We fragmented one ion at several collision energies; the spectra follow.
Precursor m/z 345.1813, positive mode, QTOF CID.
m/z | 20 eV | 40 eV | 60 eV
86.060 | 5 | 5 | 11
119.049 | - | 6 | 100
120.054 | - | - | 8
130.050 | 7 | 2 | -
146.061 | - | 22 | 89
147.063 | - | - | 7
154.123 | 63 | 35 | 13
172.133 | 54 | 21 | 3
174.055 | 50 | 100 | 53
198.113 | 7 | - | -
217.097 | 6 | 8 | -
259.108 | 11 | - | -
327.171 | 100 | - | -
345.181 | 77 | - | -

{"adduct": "[M+H]+", "formula": "C19H24N2O4", "smiles": "COc1ccc2[nH]c(C(=O)N3CCOCC3C3CCCC3O)cc2c1"}
